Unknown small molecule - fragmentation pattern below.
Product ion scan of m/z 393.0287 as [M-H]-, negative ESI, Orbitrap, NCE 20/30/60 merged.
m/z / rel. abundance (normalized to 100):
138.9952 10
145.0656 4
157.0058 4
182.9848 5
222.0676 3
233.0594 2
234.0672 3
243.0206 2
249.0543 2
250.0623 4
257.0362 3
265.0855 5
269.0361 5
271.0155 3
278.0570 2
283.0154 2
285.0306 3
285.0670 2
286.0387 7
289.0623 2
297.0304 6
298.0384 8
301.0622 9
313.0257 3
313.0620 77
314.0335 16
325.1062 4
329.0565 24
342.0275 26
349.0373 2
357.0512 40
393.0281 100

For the [M-H]- case the neutral comes to 393.0287 + 1.0073 = 394.0360 Da.
Candidate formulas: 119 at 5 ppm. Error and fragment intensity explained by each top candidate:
C13H17Cl2N4O4P -1.2 ppm, 97%
C15H14ClF3N2O3S -1.5 ppm, 93%
C19H16Cl2O5 -3.8 ppm, 98%
Tie-break: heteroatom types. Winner C19H16Cl2O5 (-3.8 ppm, RDBE 11); runner-up C13H17Cl2N4O4P needs more element kinds.
Formulas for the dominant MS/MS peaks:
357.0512 C19H14ClO5-, loss of hydrogen chloride (ClH)
342.0275 C18H11ClO5-, loss of CH4Cl
329.0565 C18H14ClO4-, loss of CHClO
314.0335 C17H11ClO4-, loss of C2H4ClO
313.0620 C18H14ClO3-, loss of CHClO2
301.0622 C17H14ClO3-, loss of C2HClO2
298.0384 C17H11ClO3-, loss of C2H4ClO2
182.9848 C8H4ClO3-, loss of C11H11ClO2
138.9952 C7H4ClO-, loss of C12H11ClO4
Interpreted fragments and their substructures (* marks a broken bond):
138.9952 *c1cc(O)c(Cl)c(C)c1*
Everything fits Ustin II, C19H16Cl2O5, SMILES CC=C(C)c1c(Cl)c(O)c(C)c2c1Oc1cc(O)c(Cl)c(C)c1C(=O)O2.
Is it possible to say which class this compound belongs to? Depsides and depsidones
